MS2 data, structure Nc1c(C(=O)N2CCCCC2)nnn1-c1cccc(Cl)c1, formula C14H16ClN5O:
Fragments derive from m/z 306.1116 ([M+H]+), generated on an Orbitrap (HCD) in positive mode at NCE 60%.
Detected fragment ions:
[165.0216, 1000],
[69.0697, 766] (C5H9+),
[132.0682, 692],
[84.0807, 613] (C5H10N+),
[196.0162, 472],
[178.0057, 421],
[150.0105, 377],
[86.0963, 357] (C5H12N+)
